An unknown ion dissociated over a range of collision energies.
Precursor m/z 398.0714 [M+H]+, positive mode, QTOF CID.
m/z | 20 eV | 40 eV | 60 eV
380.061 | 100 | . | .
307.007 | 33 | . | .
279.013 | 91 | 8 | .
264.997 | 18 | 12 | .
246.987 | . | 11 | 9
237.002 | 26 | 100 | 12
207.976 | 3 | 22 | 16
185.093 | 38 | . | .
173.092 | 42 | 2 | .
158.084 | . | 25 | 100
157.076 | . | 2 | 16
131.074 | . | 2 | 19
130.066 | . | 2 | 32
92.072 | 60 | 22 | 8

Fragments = 380.061 C16H19BrN3O3+, 307.007 C13H12BrN2O2+, 279.013 C12H12BrN2O+, 264.997 C11H10BrN2O+, 246.987 C11H8BrN2+, 237.002 C10H10BrN2+, 207.976 C9H7BrN+, 185.093 C8H13N2O3+
Formula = C16H20BrN3O4
Smiles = CC(=O)NC(Cc1c[nH]c2ccc(Br)cc12)C(=O)NC(CO)CO
